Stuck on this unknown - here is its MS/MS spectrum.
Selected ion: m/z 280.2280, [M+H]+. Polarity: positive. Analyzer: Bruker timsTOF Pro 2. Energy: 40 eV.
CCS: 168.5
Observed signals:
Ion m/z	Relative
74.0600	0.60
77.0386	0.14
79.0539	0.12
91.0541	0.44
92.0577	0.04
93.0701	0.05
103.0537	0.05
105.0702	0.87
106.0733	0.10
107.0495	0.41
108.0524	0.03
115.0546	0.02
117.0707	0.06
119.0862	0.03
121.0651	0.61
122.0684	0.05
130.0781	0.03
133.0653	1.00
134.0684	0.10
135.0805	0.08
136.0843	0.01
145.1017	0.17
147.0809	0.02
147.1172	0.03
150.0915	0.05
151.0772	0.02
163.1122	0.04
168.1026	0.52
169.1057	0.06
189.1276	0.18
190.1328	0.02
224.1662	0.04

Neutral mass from [M+H]+: 280.2280 - 1.0073 = 279.2207 Da.
6 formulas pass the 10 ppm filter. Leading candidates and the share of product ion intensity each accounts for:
C14H30FNO3 -0.9 ppm, 11%
C17H29NO2 +3.2 ppm, 64%
C12H30ClN5 +6.3 ppm, 24%
C10H26FN7O +8.7 ppm, 19%
Result: C17H29NO2 explains the most MS/MS signal at +3.2 ppm, RDBE 4.
Explained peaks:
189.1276 C13H17O+, loss of C4H13NO
168.1026 C9H14NO2+, loss of C8H16
145.1017 C11H13+, loss of C6H17NO2
133.0653 C9H9O+, loss of C8H21NO
121.0651 C8H9O+, loss of C9H21NO
107.0495 C7H7O+, loss of C10H23NO
105.0702 C8H9+, loss of C9H21NO2
91.0541 C7H7+, loss of C10H23NO2
74.0600 C3H8NO+, loss of C14H22O
The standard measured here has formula C17H29NO2 and structure c1cccc(C(C)(C)C)c1OCC(O)CNC(C)(C)C.
